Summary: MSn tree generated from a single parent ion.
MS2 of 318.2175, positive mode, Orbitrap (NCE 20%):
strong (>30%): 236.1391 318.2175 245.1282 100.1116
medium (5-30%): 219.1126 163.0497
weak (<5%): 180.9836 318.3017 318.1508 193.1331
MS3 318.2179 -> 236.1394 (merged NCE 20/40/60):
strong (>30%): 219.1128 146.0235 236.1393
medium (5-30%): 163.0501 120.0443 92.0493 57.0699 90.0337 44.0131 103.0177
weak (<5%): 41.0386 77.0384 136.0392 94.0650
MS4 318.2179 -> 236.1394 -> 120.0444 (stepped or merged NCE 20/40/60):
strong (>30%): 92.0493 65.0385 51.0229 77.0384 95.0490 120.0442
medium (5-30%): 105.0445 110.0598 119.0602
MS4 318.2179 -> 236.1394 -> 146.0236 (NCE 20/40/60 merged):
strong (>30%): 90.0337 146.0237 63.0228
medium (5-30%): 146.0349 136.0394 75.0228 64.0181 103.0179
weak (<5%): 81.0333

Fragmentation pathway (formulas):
C18H28N3O2+ -(C6H10)-> C12H18N3O2+ -(C5H12N2O)-> C7H6NO+
C18H28N3O2+ -(C6H10)-> C12H18N3O2+ -(C4H14N2)-> C8H4NO2+
Adduct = [M+H]+
Formula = C18H27N3O2
Smiles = CCCCNC(=O)c1cccc(NC(=O)NC2CCCCC2)c1
